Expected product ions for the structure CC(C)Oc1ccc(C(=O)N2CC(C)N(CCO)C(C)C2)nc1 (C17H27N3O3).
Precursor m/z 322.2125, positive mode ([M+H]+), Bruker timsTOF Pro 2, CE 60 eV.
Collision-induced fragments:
# abundant (over 30%)
94.0296 [C5H4NO+]
# less abundant (5 to 30%)
112.0405, 121.0408 [C6H5N2O+], 122.0244 [C6H4NO2+], 165.0665 [C8H9N2O2+]
# low abundance (up to 5%)
76.0190 [C5H2N+], 98.0972 [C6H12N+]
